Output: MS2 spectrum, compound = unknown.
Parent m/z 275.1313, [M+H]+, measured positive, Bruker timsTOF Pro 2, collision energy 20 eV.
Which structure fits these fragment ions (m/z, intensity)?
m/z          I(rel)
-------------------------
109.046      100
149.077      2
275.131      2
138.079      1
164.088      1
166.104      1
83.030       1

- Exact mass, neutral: 274.1230
- Best-matching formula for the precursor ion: C14H16FN4O+
- What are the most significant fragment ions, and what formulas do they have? 109.046 C7H6F+
- Formula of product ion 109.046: C7H6F+
- Lost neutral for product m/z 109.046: C7H10N4O
- Indicative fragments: 109.046 = fluorobenzyl
- Suggest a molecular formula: C14H15FN4O
- DBE: 9
- List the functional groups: amide, benzene ring, aryl fluoride
- Best-matching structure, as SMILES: Cc1n[nH]nc1C(=O)N(Cc1ccc(F)cc1)C1CC1
